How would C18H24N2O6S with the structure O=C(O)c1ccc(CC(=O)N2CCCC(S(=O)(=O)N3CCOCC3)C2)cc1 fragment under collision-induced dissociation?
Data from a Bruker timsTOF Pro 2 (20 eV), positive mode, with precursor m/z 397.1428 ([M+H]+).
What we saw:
Mass | norm. int.
84.0814 | 0.351
235.1120 | 0.081
246.1131 | 1.000
310.0748 | 0.214
379.1333 | 0.134
397.1435 | 0.947
